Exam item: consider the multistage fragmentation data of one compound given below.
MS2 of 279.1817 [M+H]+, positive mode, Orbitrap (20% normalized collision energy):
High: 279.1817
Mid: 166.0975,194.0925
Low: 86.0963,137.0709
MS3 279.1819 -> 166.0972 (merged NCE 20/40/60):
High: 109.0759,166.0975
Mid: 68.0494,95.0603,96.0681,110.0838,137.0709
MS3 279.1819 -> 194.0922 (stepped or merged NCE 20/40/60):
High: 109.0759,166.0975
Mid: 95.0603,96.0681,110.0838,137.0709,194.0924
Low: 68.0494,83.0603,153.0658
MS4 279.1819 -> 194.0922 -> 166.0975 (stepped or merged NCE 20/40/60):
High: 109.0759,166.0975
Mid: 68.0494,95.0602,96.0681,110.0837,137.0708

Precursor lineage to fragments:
C14H23N4O2+ -(C6H11NO)-> C8H12N3O+
C14H23N4O2+ -(C5H11N)-> C9H12N3O2+ -(CO)-> C8H12N3O+
{"formula": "C14H22N4O2", "smiles": "Cn1cncc1CCC(=O)NCC(=O)N1CCCCC1"}
